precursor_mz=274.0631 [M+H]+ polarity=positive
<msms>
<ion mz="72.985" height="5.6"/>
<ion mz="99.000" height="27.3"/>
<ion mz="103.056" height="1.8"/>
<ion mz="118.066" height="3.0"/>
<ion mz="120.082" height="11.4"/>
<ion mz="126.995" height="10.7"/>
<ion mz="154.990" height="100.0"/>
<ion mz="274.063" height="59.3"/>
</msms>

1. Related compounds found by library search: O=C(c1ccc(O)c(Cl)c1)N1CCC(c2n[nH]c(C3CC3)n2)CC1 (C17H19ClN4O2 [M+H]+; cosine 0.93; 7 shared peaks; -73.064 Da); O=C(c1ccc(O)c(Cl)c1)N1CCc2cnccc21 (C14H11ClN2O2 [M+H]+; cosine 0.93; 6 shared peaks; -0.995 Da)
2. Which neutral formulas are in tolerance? C15H12ClNO2 (+0.6 ppm), C10H9F2N3O4 (-1.1 ppm), C10H13Cl2N5 (+3.7 ppm), C16H7N3O2 (+7.3 ppm), C13H11ClF3N (+9.6 ppm); 36 CHNOPSFCl formulas within 10 ppm
3. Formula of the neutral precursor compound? C15H12ClNO2
4. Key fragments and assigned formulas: 154.990 C7H4ClO2+, 126.995 C6H4ClO+, 120.082 C8H10N+, 99.000 C5H4Cl+
5. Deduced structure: O=C(c1ccc(O)c(Cl)c1)N1CCc2ccccc21
6. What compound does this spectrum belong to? 2-chloro-4-(2,3-dihydro-1H-indole-1-carbonyl)phenol
7. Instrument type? Bruker timsTOF Pro 2
8. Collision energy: stepped 20/40/60 eV
9. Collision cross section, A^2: 159.4
